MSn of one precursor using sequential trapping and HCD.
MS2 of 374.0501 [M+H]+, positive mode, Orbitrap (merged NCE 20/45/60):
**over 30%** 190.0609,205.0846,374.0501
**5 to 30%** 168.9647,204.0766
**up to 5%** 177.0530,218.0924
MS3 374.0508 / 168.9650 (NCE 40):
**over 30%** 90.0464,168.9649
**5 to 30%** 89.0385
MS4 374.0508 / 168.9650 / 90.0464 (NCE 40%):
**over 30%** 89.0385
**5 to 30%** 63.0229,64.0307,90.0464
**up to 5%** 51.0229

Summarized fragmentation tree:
C17H17BrN3O2+, minus C10H11N3O2 gives C7H6Br+, minus Br gives C7H6+
Formula: C17H16BrN3O2
Canonical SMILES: O=c1[nH]n2c(=O)c3c([nH]c2c1Cc1cccc(Br)c1)CCCC3
